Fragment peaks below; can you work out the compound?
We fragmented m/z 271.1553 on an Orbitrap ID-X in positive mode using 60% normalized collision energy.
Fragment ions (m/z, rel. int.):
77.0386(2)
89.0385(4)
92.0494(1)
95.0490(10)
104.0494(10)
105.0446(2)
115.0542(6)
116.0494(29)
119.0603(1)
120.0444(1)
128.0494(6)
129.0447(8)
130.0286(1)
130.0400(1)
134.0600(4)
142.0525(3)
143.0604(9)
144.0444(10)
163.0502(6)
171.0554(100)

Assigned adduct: [M+H]+. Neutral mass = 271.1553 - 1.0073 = 270.1480 Da.
Candidate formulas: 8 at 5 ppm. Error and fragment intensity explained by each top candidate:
C15H18N4O -0.1 ppm, 97%
C7H20ClFN8 -1.2 ppm, 52%
C12H19FN4O2 -4.4 ppm, 17%
C14H22O5 +4.8 ppm, 6%
A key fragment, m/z 95.0490, matches C6H7O+ derived from C15H18N4O and has no counterpart in C7H20ClFN8.
Formula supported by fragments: C15H18N4O, -0.1 ppm, RDBE 9.
Can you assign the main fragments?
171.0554 C10H7N2O+, loss of C5H12N2
143.0604 C9H7N2+, loss of C6H12N2O
128.0494 C9H6N+, loss of C6H13N3O
95.0490 C6H7O+, loss of C9H12N4
In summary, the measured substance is CC1CN(C(=O)c2cnn(-c3ccccc3)c2)CCN1, of composition C15H18N4O.
